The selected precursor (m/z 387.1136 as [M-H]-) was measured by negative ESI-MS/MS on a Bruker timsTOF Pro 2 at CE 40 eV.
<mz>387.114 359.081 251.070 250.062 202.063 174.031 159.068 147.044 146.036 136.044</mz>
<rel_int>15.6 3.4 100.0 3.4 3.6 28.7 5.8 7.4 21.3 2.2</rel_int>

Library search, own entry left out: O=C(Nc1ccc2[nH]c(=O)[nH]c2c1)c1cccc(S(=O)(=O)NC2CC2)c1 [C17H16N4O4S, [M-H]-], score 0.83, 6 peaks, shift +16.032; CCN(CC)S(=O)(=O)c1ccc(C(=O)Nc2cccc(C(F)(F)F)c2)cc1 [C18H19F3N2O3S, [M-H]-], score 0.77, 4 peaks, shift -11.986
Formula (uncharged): C18H20N4O4S
Identify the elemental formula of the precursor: C18H19N4O4S-
Compound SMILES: CCN(CC)S(=O)(=O)c1cccc(C(=O)Nc2ccc3[nH]c(=O)[nH]c3c2)c1
